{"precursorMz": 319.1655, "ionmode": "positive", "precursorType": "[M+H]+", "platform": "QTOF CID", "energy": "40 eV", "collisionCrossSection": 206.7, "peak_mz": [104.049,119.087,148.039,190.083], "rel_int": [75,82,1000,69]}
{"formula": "C17H22N2O4", "smiles": "c12ccc(C(NC(=O)COCC3CC3)C(C)C)cc1oc(=O)[nH]2"}
